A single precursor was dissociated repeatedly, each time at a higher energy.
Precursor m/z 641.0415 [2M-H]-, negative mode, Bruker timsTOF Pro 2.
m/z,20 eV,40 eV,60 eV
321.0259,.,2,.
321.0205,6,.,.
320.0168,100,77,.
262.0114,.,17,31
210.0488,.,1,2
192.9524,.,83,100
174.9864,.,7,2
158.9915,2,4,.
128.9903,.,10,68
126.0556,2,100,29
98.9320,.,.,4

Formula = C12H13ClFNO4S
Smiles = O=C(O)CN(C1CCC1)S(=O)(=O)c1ccc(F)cc1Cl
